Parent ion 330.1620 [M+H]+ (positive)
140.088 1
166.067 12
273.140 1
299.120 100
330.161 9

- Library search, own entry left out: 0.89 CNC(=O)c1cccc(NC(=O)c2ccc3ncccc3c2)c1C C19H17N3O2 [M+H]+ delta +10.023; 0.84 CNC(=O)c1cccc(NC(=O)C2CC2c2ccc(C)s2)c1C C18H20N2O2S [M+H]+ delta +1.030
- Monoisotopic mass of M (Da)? 329.1540
- Molecular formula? C18H20FN3O2
- Write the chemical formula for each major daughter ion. 299.120 C17H16FN2O2+, 166.067 C9H9FNO+
- Structure, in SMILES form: CNC(=O)c1ccc(C)c(NC(=O)c2ccc(N(C)C)c(F)c2)c1
- MS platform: Bruker timsTOF Pro 2
- Energy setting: 20 eV
- CCS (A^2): 181.3
